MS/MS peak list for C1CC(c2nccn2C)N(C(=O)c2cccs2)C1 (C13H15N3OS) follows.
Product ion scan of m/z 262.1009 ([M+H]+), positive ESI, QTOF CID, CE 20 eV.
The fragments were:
262.1015 969 C13H16N3OS+
193.0434 31
180.0481 34 C9H10NOS+
135.0924 999 C8H11N2+
110.9905 89 C5H3OS+
